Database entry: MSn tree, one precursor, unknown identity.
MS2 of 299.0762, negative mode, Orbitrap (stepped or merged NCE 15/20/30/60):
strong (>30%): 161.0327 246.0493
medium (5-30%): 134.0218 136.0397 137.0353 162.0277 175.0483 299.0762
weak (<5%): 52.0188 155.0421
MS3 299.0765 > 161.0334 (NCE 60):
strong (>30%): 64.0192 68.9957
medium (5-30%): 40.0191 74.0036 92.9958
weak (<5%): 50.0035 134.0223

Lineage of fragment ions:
C12H10F3N4O2- -(C6H6N2O2)-> C6H4F3N2-
- Ionized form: [M-H]-
- Give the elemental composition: C12H11F3N4O2
- Proposed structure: FC(F)(F)c1ccnc(NC(=O)C(=O)N(C)CCC#N)c1
